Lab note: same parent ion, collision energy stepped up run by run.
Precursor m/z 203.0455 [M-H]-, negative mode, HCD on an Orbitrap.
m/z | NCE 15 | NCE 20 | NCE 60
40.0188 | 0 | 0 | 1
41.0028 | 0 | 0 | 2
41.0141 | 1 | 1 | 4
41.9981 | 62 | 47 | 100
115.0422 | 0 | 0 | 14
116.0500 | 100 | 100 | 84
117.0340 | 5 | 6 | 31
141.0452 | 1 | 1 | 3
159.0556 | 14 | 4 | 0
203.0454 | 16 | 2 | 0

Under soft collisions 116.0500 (C8H6N-) leads; under hard collisions 41.9981 (CNO-) leads.
Write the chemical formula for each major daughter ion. 159.0556 C9H7N2O-; 117.0340 C8H5O-; 116.0500 C8H6N-; 115.0422 C8H5N-; 41.9981 CNO-
Suggest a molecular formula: C10H8N2O3
Annotation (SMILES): O=C(O)C1=NNC(=O)C1c1ccccc1
